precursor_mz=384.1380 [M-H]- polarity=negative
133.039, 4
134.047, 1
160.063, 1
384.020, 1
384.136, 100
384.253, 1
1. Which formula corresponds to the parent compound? C21H16FN7
2. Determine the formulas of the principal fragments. 133.039 C5H3N5-
3. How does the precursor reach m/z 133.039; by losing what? C16H12FN2
4. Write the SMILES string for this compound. CC(Nc1ncnc2nc[nH]c12)c1cc2ccc(F)cc2nc1-c1ccccn1
5. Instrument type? Orbitrap ID-X
6. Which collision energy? 20% (normalized)
